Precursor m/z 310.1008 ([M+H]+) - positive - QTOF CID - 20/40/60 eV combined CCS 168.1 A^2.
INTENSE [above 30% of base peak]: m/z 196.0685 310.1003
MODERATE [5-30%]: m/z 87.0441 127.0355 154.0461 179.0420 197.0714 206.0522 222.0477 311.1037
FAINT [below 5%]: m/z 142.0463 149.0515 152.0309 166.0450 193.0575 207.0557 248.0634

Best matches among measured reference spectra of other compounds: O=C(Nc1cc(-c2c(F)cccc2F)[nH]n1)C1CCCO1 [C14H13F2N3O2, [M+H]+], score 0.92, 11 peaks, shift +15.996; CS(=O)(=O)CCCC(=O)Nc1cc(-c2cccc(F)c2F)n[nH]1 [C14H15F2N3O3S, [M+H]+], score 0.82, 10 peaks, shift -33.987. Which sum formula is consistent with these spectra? C14H13F2N3O3. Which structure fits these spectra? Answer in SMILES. O=C(Nc1cc(-c2c(F)cccc2F)[nH]n1)C1COCCO1.
